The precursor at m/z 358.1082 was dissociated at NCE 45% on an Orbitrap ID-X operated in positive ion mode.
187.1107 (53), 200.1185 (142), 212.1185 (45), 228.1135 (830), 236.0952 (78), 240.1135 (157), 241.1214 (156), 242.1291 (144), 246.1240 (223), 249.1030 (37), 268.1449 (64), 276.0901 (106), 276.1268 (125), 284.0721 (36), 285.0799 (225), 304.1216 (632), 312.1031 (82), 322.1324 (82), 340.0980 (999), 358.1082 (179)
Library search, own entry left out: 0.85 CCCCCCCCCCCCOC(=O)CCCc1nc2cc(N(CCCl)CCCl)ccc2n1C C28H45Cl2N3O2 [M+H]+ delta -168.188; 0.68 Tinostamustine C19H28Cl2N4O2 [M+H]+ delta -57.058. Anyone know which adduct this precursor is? [M+H]+. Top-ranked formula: C16H21Cl2N3O2. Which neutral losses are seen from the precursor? H2O (water) to 340.0980. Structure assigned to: Bendamustine. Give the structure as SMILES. C(CCC(=O)O)c1nc2cc(N(CCCl)CCCl)ccc2n1C.
